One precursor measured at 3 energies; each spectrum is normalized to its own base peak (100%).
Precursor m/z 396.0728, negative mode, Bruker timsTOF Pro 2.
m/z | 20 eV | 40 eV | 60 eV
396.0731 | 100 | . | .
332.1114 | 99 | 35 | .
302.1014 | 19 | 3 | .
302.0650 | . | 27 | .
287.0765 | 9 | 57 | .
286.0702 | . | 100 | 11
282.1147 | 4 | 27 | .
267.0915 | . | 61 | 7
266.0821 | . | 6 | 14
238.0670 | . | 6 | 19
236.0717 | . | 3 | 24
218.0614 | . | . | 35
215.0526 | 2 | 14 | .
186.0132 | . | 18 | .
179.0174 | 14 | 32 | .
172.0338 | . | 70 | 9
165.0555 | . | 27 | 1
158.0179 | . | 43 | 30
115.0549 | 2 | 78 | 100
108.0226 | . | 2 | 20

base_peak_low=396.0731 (C18H16F2NO5S-); base_peak_high=115.0549 (C9H7-)
ADDUCT: [M-H]-
FRAGMENTS: 332.1114 C18H16F2NO3-, 302.1014 C17H14F2NO2-, 302.0650 C16H13FNO2S-, 282.1147 C17H16NO3-, 238.0670 C15H9FNO-, 236.0717 C15H10NO2-, 218.0614 C15H8NO-, 215.0526 C10H9F2O3-
FORMULA: C18H17F2NO5S
SMILES: COc1ccc(C(=O)NC2CS(=O)(=O)Cc3ccccc32)cc1OC(F)F
